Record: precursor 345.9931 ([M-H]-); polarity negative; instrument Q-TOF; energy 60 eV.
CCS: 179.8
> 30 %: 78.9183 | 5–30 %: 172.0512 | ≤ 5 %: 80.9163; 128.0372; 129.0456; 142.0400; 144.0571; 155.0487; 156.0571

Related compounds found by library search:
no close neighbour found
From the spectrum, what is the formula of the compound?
C13H10BrN5O2
Translate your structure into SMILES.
Cc1ccc(-n2cnnn2)cc1NC(=O)c1ccc(Br)o1
Which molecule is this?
5-bromo-N-[2-methyl-5-(1H-1,2,3,4-tetrazol-1-yl)phenyl]furan-2-carboxamide
